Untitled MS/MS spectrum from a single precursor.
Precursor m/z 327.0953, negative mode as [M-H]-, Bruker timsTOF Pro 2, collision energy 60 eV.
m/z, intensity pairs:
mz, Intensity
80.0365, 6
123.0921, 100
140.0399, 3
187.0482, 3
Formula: C13H20N4O2S2. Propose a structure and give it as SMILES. CCc1nc(NS(=O)(=O)c2cn(CC(C)C)cn2)sc1C.
